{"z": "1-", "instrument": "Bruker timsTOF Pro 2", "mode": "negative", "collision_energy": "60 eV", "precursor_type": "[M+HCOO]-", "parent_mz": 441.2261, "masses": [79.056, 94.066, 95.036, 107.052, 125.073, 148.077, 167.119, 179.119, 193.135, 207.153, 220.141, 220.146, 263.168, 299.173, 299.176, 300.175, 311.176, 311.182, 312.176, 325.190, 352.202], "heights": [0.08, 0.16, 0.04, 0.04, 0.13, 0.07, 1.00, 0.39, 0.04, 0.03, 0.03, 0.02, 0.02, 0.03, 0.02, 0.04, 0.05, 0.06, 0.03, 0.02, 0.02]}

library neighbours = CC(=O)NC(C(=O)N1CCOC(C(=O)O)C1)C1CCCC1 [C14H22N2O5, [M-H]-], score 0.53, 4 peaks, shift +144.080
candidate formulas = C23H31F3O2 (+0.7 ppm), C21H28N6O2 (+1.3 ppm), C18H29F5N4 (-8.4 ppm); 55 CHNOPSFCl formulas within 10 ppm
formula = C21H28N6O2
fragments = 311.176 C19H23N2O2-; 193.135 C11H17N2O-; 179.119 C10H15N2O-; 167.119 C9H15N2O-; 148.077 C9H10NO-; 125.073 C6H9N2O-; 94.066 C6H8N-; 79.056 C6H7-
name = N-[1-(3-phenylpropanoyl)piperidin-4-yl]-5H,6H,7H,8H,9H-[1,2,3,4]tetrazolo[1,5-a]azepine-7-carboxamide
smiles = O=C(NC1CCN(C(=O)CCc2ccccc2)CC1)C1CCc2nnnn2CC1
